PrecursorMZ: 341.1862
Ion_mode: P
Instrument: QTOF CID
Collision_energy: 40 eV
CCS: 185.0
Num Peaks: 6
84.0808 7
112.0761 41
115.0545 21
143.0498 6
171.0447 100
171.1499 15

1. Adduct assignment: [M+H]+
2. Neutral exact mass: 340.1787
3. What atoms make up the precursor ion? C20H25N2O3+
4. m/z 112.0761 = C6H10NO+
5. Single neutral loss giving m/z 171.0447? C9H18N2O
6. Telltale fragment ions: 84.0808 = tetrahydropyridinium (piperidine type)
7. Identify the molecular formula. C20H24N2O3
8. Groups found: amide; phenol; benzene ring; piperidine
9. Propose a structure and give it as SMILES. CC(C)NC(=O)C1CCN(C(=O)c2cc3ccccc3cc2O)CC1
